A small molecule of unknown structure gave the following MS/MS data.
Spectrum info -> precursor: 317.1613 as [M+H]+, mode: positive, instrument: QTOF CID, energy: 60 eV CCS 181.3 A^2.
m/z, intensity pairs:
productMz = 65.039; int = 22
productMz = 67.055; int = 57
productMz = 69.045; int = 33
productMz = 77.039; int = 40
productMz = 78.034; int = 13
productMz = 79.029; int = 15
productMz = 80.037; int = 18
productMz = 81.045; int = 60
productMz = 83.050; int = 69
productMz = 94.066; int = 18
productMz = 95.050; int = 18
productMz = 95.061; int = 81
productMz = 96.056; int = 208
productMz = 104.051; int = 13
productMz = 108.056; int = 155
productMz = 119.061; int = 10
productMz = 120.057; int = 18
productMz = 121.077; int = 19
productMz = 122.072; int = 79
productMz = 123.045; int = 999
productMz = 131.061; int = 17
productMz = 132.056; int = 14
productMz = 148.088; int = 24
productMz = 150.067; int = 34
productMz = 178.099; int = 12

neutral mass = 316.1535
precursor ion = C16H21N4O3+
fragments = 123.045 C7H7O2+; 122.072 C6H8N3+; 108.056 C5H6N3+; 96.056 C4H6N3+; 95.061 C5H7N2+; 83.050 C5H7O+; 81.045 C4H5N2+; 67.055 C5H7+
formula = C16H20N4O3
rdbe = 9
groups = amide, furan, pyrimidine
smiles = Cc1cc(C)c(C(=O)NC2CCOCC2Nc2ccncn2)o1
